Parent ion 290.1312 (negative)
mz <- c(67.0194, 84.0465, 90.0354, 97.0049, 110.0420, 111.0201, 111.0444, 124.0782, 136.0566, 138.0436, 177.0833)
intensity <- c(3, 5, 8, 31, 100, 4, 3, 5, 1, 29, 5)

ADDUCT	[M-H]-
FORMULA	C15H18FN3O2
FRAGMENTS	177.0833 C10H10FN2-, 138.0436 C6H6N2O2-, 111.0201 C4H3N2O2-, 110.0420 C6H5FN-, 97.0049 C3HN2O2-, 90.0354 C6H4N-, 84.0465 C4H6NO-
SMILES	N1(c2cccc(F)c2)CCCC(NC(=O)NCC=C)C1=O
NAME	1-[1-(3-fluorophenyl)-2-oxopiperidin-3-yl]-3-(prop-2-en-1-yl)urea
INSTRUMENT	Bruker timsTOF Pro 2
COLLISION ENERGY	40 eV
CCS	168.4
